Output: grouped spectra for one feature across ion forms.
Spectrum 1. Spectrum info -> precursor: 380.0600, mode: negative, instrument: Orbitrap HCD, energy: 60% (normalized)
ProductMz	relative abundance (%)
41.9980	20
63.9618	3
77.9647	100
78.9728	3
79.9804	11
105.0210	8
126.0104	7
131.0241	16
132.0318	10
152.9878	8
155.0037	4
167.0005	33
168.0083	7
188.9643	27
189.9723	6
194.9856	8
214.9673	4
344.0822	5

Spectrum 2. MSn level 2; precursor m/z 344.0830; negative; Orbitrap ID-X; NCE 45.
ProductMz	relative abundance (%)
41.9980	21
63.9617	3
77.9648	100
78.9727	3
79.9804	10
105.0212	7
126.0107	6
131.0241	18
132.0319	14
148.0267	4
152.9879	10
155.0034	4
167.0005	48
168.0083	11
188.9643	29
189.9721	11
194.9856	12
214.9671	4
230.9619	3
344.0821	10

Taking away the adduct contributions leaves 345.0906 from 380.0600 as [M+Cl]-, 345.0903 from 344.0830 as [M-H]-.
Question: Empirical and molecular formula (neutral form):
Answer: C14H20ClN3O3S
Question: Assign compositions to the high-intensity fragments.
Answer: from the [M+Cl]- precursor, 167.0005 C7H4ClN2O-, 131.0241 C7H3N2O-, 79.9804 H2NO2S-, 77.9647 NO2S-, 41.9980 CNO-
Question: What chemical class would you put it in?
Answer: Benzenoids > Benzene and substituted derivatives > Benzenesulfonamides
Question: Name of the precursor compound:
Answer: clopamide
Question: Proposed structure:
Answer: C1CCC(C)N(NC(=O)c2ccc(Cl)c(S(N)(=O)=O)c2)C1C
